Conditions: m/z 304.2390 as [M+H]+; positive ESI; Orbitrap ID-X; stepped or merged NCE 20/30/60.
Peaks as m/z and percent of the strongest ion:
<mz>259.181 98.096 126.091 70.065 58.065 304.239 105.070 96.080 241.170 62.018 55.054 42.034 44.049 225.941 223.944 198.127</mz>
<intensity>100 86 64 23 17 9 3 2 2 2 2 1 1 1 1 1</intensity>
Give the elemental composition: C18H29N3O. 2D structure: Cc1ccc(C(CNC(=O)C2CCCN(C)C2)N(C)C)cc1.
